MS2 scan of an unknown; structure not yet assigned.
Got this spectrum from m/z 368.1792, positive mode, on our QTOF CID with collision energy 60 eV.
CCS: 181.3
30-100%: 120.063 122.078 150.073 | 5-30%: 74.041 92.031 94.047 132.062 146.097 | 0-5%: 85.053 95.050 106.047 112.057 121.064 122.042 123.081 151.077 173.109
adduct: [M+H]+
fragments: 150.073 C6H10F2NO+; 122.078 C5H10F2N+; 120.063 C5H8F2N+; 94.047 C3H6F2N+; 92.031 C3H4F2N+
formula: C18H23F2N3O3
smiles: O=C(NC1CCCN(c2ccccc2)C1=O)C1COCCN1CC(F)F
